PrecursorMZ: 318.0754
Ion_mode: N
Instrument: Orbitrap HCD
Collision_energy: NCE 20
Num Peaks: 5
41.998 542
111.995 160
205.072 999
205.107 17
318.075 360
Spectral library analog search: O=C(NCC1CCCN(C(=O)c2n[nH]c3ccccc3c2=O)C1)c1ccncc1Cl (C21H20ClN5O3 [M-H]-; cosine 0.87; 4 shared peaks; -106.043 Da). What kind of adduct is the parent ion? [M-H]-. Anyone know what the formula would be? C14H14ClN5O2. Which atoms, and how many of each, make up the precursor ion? C14H13ClN5O2-. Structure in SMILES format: Clc1ncccc1C(=O)NCCCNC(=O)c1cnccn1. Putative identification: N-[3-[(2-chloropyridine-3-carbonyl)amino]propyl]pyrazine-2-carboxamide.
